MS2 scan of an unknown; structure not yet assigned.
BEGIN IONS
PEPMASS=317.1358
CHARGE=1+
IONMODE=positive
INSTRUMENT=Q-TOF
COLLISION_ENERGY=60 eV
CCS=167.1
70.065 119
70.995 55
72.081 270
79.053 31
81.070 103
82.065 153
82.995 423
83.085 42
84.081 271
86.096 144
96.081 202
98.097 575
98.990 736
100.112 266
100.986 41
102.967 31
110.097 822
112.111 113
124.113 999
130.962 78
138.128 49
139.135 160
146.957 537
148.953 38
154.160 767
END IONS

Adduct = [M+H]+
Formula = C14H24N2O2S2
Smiles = CC(C)(CN1CCCCCC1)NS(=O)(=O)c1cccs1
